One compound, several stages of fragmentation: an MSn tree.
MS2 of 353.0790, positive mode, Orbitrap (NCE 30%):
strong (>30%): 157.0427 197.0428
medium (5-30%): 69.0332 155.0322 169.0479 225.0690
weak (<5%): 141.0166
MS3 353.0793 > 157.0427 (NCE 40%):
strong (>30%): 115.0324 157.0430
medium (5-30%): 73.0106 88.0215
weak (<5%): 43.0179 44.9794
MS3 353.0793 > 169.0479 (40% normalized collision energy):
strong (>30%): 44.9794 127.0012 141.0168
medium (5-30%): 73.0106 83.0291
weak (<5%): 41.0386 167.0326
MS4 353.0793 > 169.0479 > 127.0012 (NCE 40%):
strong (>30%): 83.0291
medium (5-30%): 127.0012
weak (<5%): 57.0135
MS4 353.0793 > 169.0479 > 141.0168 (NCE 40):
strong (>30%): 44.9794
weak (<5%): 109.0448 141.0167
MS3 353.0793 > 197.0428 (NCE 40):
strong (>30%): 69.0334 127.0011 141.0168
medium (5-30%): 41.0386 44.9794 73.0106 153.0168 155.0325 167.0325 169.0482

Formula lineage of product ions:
C16H18FN2O2S2+ -(C10H9FOS)-> C6H9N2OS+
C16H18FN2O2S2+ -(C7H8N2O2S)-> C9H10FS+ -(C3H6)-> C6H4FS+
C16H18FN2O2S2+ -(C7H8N2O2S)-> C9H10FS+ -(C2H4)-> C7H6FS+
C16H18FN2O2S2+ -(C6H8N2OS)-> C10H10FOS+
Adduct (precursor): [M+H]+
Provide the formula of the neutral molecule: C16H17FN2O2S2
Propose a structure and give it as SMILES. CC(=O)c1sc(NC(=O)CCCSc2ccc(F)cc2)nc1C
